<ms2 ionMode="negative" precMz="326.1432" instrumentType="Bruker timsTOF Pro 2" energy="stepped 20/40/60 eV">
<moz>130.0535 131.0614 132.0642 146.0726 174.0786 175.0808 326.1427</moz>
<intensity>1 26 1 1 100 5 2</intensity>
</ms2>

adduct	[M-H]-
formula	C17H18FN5O
precursor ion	C17H17FN5O-
fragments	174.0786 C8H8N5-
rdbe	11
smiles	c1cc(C)ccc1-n1nnnc1NCC(OC)c1ccc(F)cc1
